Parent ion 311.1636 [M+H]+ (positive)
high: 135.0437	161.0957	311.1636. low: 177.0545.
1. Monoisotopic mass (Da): 310.1569
2. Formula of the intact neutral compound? C20H22O3
3. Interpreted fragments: 177.0545 C10H9O3+, 161.0957 C11H13O+, 135.0437 C8H7O2+
4. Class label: Phenylpropanoids and polyketides > Linear 1,3-diarylpropanoids > Chalcones and dihydrochalcones
5. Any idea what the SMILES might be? COc1ccc(C(=O)CC(=O)c2ccc(C(C)(C)C)cc2)cc1
6. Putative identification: Avobenzone
7. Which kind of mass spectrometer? Orbitrap ID-X
8. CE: 20% (normalized)
